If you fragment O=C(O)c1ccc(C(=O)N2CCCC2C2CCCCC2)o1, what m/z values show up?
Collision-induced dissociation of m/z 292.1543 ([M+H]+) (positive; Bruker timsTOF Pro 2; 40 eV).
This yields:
| m/z | rel. int. |
|---|---|
| 67.0541 | 4 |
| 79.0542 | 3 |
| 81.0698 | 12 |
| 95.0127 | 5 |
| 95.0856 | 19 |
| 138.0185 | 2 |
| 139.0029 | 100 |
| 156.0297 | 7 |
| 168.0297 | 3 |
Collision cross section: 170.6
